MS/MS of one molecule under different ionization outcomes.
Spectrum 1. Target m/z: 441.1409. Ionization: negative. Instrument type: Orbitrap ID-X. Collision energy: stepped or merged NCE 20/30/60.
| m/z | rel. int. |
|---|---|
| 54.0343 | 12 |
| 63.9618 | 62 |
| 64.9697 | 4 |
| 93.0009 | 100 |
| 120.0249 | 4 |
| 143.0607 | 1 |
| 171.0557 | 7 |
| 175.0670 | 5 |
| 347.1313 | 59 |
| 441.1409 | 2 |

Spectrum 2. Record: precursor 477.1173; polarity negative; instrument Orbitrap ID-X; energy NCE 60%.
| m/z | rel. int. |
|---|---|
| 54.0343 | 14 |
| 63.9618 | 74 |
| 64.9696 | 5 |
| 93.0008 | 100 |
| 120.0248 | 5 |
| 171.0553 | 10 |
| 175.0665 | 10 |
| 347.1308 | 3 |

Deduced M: 442.1482 from 441.1409 as [M-H]-, 442.1479 from 477.1173 as [M+Cl]-.
{"formula": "C22H23FN4O3S", "fragments": "from the [M-H]- precursor, 347.1313 C20H16FN4O-, 93.0009 C2H5O2S-, 64.9697 HO2S-, 63.9618 O2S-, 54.0343 C3H4N-", "smiles": "CCS(=O)(=O)N1CCCc2cc(NC(=O)c3cc(-c4ccc(F)cc4)nn3C)ccc21"}
